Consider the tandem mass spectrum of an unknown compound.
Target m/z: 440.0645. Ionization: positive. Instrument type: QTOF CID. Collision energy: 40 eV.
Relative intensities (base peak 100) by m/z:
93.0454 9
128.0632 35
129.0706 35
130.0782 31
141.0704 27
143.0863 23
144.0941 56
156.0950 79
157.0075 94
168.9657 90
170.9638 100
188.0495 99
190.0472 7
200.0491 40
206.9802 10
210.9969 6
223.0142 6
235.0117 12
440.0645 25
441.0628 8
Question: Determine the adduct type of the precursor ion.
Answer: [M+H]+
Question: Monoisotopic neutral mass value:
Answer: 439.0565
Question: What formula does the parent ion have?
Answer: C18H23BrN3O3S+
Question: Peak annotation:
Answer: 168.9657 C7H6Br+, 157.0075 C5H5N2O2S+, 156.0950 C12H12+
Question: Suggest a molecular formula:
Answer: C18H22BrN3O3S
Question: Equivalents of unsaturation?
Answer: 9
Question: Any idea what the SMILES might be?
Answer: CNS(=O)(=O)c1ccc(NCC2(c3cccc(Br)c3)CCOCC2)nc1
